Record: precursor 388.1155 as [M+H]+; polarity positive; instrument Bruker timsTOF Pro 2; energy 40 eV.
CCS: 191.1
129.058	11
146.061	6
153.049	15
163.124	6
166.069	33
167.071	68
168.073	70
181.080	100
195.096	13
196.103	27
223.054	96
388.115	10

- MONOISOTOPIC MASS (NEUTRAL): 387.1075
- Best-fit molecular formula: C19H21N3O2S2
- Which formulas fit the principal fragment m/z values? 196.103 C10H16N2S+, 181.080 C9H13N2S+, 168.073 C8H12N2S+, 166.069 C9H12NS+, 153.049 C7H9N2S+
- Unsaturation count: 11
- Resolved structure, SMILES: CCc1nc2c(s1)C(N(C)S(=O)(=O)c1cccc3cnccc13)CCC2
